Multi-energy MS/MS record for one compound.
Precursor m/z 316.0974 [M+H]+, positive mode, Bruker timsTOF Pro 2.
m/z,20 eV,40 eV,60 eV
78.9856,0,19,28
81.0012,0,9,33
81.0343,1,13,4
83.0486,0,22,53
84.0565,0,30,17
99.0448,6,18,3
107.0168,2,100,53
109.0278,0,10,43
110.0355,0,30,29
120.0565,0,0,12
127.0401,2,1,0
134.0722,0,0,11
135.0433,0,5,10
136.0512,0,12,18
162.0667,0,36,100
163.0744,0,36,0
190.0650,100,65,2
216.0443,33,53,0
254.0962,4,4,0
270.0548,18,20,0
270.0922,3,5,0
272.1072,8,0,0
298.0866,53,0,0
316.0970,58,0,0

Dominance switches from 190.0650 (C6H12N3O2S+) to 162.0667 (C8H8N3O+) across the collision energy range.
FRAGMENTS: 298.0866 C12H16N3O4S+; 270.0548 C10H12N3O4S+; 216.0443 C7H10N3O3S+; 190.0650 C6H12N3O2S+; 162.0667 C8H8N3O+; 136.0512 C6H6N3O+; 134.0722 C7H8N3+; 120.0565 C6H6N3+
FORMULA: C12H17N3O5S
SMILES: CS(=O)(=O)CCn1ccc(NC(=O)C2(C(=O)O)CCC2)n1
